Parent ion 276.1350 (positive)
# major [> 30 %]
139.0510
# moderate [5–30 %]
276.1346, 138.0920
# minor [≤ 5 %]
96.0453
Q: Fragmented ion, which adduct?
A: [M+H]+
Q: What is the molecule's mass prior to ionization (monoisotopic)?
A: 275.1270
Q: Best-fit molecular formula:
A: C14H17N3O3
Q: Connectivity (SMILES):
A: Cc1noc(C)c1C(C)(C)NC(=O)c1cncc(O)c1
Q: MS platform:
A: Bruker timsTOF Pro 2
Q: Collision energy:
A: 20 eV
Q: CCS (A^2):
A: 171.9
